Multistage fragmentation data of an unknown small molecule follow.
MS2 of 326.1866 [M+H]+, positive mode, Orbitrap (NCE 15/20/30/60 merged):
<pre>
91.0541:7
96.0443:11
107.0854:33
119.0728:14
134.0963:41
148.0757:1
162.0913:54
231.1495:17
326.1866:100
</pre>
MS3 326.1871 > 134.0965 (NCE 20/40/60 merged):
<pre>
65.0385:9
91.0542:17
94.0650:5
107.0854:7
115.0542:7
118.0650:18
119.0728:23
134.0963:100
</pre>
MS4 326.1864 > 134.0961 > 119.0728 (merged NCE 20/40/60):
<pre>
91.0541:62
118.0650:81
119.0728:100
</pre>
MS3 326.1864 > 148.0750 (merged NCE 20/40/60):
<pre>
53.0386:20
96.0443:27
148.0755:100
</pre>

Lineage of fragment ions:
C19H24N3O2+ -(C10H12N2O2)-> C9H12N+ -(CH3)-> C8H9N+
C19H24N3O2+ -(C10H14N2O)-> C9H10NO+
Formula: C19H23N3O2
Smiles: Cc1nc(C(C)C)ccc1C(=O)N1CCC(Oc2ccccn2)C1
